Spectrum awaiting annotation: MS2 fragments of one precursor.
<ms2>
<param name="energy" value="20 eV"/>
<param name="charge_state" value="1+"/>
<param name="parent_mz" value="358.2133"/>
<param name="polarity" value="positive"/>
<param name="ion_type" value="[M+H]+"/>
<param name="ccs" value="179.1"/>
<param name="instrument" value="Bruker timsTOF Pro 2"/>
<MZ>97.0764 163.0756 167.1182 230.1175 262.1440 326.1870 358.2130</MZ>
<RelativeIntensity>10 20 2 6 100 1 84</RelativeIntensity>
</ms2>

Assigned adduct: [M+H]+. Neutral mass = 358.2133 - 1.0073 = 357.2060 Da.
Taking C20H27N3O3 from the 41 candidates at 10 ppm (+2.2 ppm error, RDBE 9).
Here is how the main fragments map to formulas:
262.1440 C15H20NO3+, loss of C5H8N2
230.1175 C14H16NO2+, loss of C6H12N2O
163.0756 C10H11O2+, loss of C10H17N3O
97.0764 C5H9N2+, loss of C15H19NO3
Each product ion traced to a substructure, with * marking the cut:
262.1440 *C1CC(OC)CN1Cc1cccc2c1OCCCO2
230.1175 *C1CC(*)N(Cc2cccc3c2OCCCO3)C1
163.0756 *Cc1cccc2c1OCCCO2
97.0764 *c1nc(C)c(C)[nH]1
The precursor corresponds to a C20H27N3O3 species with structure COC1CC(c2nc(C)c(C)[nH]2)N(Cc2cccc3c2OCCCO3)C1.
